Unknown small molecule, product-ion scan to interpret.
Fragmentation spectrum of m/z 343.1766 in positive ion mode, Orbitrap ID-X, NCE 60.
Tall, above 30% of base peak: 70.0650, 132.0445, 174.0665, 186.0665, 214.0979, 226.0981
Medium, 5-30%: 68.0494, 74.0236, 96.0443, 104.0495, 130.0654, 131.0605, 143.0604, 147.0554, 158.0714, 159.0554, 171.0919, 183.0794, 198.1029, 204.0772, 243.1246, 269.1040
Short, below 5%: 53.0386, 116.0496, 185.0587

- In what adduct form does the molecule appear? [M+H]+
- Formula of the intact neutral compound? C18H22N4O3
- Structure, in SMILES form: CC(C)(C)OC(=O)N1CC(Cn2nc(-c3cccnc3)ccc2=O)C1
